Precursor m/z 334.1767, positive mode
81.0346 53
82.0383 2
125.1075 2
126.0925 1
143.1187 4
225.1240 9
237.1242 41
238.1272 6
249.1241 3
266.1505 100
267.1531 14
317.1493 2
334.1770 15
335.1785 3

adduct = [M+H]+
formula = C17H23N3O4
groups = amide; lactam; piperidine; furan
smiles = CC1CCC(C(N)=O)CN1C(=O)C1CC(=O)N(Cc2ccco2)C1
instrument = Bruker timsTOF Pro 2
collision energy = 20 eV
ccs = 177.9
